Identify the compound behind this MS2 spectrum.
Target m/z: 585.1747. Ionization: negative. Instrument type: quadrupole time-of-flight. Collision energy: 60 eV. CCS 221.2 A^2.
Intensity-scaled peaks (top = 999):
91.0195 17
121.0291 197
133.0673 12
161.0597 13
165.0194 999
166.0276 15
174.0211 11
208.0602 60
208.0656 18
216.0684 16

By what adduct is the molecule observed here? [2M-H]-. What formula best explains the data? C14H15NO6. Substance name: 2-[4-(1,3-dioxaindane-5-carbonyl)morpholin-2-yl]acetic acid. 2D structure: O=C(O)CC1CN(C(=O)c2ccc3c(c2)OCO3)CCO1.
